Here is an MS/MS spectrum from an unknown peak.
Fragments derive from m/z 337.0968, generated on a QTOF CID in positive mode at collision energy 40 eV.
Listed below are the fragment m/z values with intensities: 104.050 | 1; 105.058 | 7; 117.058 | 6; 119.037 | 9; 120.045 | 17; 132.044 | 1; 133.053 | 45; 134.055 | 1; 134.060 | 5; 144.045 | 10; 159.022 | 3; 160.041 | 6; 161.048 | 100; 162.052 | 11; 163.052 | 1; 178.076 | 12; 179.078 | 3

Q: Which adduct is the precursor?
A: [M+H]+
Q: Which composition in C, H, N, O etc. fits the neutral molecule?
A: C14H16N4O4S
Q: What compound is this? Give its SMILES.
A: Cc1n[nH]c(C)c1S(=O)(=O)N1CC(C(N)=O)Oc2ccccc21
